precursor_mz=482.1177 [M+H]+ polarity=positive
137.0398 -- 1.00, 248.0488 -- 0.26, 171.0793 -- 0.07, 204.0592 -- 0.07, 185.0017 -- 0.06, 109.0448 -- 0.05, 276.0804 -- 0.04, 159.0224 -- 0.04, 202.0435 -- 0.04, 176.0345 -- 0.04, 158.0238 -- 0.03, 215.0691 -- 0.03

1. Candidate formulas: C24H20FN3O5S (-0.7 ppm), C20H24F4NO4PS (+0.9 ppm), C24H18ClF2N5O2 (-2.7 ppm), C11H25ClF5N7O2S2 (-3.2 ppm); 192 CHNOPSFCl formulas within 5 ppm
2. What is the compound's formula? C24H20FN3O5S
3. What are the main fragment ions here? 276.0804 C13H14N3O2S+, 248.0488 C11H10N3O2S+, 204.0592 C10H10N3S+, 202.0435 C10H8N3S+, 185.0017 C6H5N2O3S+, 158.0238 C9H4NO2+, 137.0398 C8H6FO+, 109.0448 C7H6F+
4. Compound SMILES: CCOC(=O)c1sc(N2C(=O)C(=O)C(=C(O)c3ccc(C)c(F)c3)C2c2cccnc2)nc1C
5. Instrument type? Orbitrap ID-X
6. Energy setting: NCE 60%
